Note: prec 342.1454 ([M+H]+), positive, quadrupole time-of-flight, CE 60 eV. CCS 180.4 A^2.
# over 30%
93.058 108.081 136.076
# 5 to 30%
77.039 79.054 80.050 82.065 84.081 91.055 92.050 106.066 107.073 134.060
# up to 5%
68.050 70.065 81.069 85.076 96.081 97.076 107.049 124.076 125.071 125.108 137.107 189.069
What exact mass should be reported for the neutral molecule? 341.1376
Looking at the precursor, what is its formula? C18H20N3O4+
Propose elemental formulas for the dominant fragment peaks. 136.076 C8H10NO+, 108.081 C7H10N+, 93.058 C6H7N+
What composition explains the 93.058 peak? C6H7N+
Precursor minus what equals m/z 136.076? C10H10N2O3
Diagnostic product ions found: 77.039 = phenyl
Determine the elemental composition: C18H19N3O4
RDB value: 11
Structural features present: amide; lactam; benzene ring; pyridine
Best-matching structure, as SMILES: Cc1cc(C)c(CNC(=O)CN2C(=O)COc3ccccc32)c(=O)[nH]1
